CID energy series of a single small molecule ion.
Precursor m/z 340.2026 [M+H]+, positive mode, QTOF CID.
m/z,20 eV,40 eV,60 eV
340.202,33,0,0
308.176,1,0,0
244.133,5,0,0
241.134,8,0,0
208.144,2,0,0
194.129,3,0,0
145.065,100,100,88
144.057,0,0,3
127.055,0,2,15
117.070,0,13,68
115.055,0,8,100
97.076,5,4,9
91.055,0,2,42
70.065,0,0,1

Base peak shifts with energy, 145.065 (C10H9O+) first, then 115.055 (C9H7+) at the top of the ramp.
1. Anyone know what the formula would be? C20H25N3O2
2. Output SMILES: COC1CC(c2nc(C)c(C)[nH]2)N(CC2=Cc3ccccc3OC2)C1
